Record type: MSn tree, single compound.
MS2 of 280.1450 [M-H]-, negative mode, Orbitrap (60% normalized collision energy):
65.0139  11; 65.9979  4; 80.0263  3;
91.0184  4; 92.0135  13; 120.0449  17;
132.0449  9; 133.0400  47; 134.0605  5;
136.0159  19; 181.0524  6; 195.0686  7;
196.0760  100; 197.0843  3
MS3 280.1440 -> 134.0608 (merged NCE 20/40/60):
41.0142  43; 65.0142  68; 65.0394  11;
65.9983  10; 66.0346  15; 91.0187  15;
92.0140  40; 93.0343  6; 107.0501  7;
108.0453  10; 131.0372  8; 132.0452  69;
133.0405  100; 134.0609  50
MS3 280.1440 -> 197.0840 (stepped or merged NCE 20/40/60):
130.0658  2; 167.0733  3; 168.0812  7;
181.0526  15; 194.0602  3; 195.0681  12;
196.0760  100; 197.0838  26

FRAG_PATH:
C17H18N3O- -(C4H7N2)-> C13H11NO-
formula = C17H19N3O
smiles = Cc1ccc(N(CC2=NCCN2)c2cccc(O)c2)cc1
name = phentolamine
